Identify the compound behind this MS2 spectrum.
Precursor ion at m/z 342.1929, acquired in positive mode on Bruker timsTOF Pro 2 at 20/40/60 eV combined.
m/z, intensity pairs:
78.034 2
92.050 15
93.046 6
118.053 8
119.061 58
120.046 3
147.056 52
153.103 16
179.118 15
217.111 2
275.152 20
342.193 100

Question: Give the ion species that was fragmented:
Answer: [M+H]+
Question: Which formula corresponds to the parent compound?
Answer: C18H23N5O2
Question: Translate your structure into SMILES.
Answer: CCc1nnc(C2CCCN(C(=O)c3cnc(C4CC4)nc3)C2C)o1
